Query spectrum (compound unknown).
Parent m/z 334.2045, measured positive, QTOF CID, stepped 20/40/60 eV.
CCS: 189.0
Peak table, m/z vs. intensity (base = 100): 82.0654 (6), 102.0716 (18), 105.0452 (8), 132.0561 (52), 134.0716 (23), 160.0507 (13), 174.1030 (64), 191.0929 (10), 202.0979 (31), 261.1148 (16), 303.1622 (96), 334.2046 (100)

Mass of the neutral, [M+H]+ basis: 334.2045 - 1.0073 = 333.1972 Da
Of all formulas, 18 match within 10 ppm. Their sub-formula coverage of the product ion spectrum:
C19H28ClN3 +0.1 ppm, 74%
C17H24FN5O +2.2 ppm, 100%
C20H23N5 +5.6 ppm, 45%
The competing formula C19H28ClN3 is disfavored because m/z 202.0979, explained by C17H24FN5O as C11H12N3O+, is not a subformula ion of it.
C17H24FN5O (+2.2 ppm, RDBE 8) gives the best fit to the product ions.
Main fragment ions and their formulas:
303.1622 C16H20FN4O+, loss of methylamine (CH5N)
261.1148 C13H14FN4O+, loss of C4H11N
202.0979 C11H12N3O+, loss of C6H13FN2
174.1030 C10H12N3+, loss of C7H13FN2O
160.0507 C8H6N3O+, loss of C9H19FN2
134.0716 C7H8N3+, loss of C10H17FN2O
132.0561 C7H6N3+, loss of C10H19FN2O
102.0716 C5H9FN+, loss of C12H16N4O
82.0654 C5H8N+, loss of C12H17FN4O
Substructure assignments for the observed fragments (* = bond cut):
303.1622 *CC1CC(F)CN1C(=O)c1cc(C)nc2c1cnn2C(C)C
202.0979 *C(=O)c1cc(C)nc2c1cnn2C(C)C
174.1030 *c1cc(C)nc2c1cnn2C(C)C
160.0507 *C(=O)c1cc(C)nc2c1cnn2*
The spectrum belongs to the C17H24FN5O compound CNCC1CC(F)CN1C(=O)c1cc(C)nc2c1cnn2C(C)C.
Stereochemical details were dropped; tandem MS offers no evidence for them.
